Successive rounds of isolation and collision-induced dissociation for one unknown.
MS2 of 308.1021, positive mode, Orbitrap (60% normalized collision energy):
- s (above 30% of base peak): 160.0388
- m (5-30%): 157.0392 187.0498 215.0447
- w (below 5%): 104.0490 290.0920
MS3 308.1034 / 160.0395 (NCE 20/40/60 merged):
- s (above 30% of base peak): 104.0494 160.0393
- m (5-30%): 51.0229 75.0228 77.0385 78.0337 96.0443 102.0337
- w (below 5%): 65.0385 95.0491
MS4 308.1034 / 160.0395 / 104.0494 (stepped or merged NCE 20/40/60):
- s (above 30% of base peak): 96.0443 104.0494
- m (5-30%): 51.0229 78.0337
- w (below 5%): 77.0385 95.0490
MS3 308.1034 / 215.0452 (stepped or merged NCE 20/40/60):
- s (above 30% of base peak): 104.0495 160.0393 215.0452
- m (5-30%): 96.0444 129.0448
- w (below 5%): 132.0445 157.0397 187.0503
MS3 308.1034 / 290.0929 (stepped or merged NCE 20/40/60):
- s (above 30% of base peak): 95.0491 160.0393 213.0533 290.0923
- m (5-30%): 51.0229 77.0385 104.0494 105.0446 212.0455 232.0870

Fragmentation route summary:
C17H14N3O3+, minus C6H7N gives C11H7N2O3+
C17H14N3O3+, minus H2O gives C17H12N3O2+
- Which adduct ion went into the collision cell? [M+H]+
- Proposed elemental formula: C17H13N3O3
- Compound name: 6-amino-N-phenyl[1,3]dioxolo[4,5-g]quinoline-7-carboxamide
- Structure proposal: Nc1nc2cc3c(cc2cc1C(=O)Nc1ccccc1)OCO3
